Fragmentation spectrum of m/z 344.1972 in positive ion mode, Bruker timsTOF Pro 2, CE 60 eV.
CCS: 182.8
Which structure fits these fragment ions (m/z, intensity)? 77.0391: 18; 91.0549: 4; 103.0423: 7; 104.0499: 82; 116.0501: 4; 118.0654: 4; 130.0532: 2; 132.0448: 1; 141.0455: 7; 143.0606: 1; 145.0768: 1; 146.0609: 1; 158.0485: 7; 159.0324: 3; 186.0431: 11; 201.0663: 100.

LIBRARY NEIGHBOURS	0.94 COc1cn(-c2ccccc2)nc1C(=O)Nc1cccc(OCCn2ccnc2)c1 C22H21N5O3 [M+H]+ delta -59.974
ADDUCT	[M+H]+
CANDIDATE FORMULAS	C19H25N3O3 (+1.0 ppm), C13H27F2N3O5 (-5.7 ppm), C17H24F3N3O (+8.1 ppm), C15H21N9O (+8.8 ppm), C14H23F2N7O (-9.6 ppm); 38 CHNOPSFCl formulas within 10 ppm
FORMULA	C19H25N3O3
RDBE	9
SMILES	COc1cn(-c2ccccc2)nc1C(=O)N1CCCC(C)(OC)CC1
